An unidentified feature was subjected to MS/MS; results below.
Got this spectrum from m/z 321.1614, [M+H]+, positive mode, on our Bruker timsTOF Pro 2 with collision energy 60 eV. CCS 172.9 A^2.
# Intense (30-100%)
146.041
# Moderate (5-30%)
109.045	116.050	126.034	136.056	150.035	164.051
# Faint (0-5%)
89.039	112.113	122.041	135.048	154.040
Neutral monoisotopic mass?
320.1536
Q: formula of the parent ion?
C17H22FN2O3+
Q: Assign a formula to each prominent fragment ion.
164.051 C9H7FNO+; 150.035 C8H5FNO+; 146.041 C9H5FN+; 136.056 C8H7FN+; 135.048 C8H6FN+; 126.034 C9H4N+; 116.050 C8H6N+; 109.045 C7H6F+
Q: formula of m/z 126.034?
C9H4N+
Which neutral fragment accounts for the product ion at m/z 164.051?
C8H15NO2
Any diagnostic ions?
109.045 = fluorobenzyl
Formula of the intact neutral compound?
C17H21FN2O3
RDBE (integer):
8
Structural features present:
amide; lactam; alcohol; benzene ring; aryl fluoride
Top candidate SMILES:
C(C(=O)N(CC(C)(C)O)C1CC1)C1C(=O)Nc2c(F)cccc21
